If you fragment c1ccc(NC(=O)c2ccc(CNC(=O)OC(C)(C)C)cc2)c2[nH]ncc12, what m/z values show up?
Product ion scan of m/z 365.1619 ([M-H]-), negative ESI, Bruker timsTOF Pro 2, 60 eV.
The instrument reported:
m/z Abundance label
115.030 6 C7H3N2-
131.049 23
132.057 16 C7H6N3-
157.029 28
158.036 100 C8H4N3O-
218.073 4 C14H8N3-
231.081 13
236.084 2 C14H10N3O-
247.099 3 C15H11N4-
249.091 4
265.111 9 C15H13N4O-
Collision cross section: 203.7
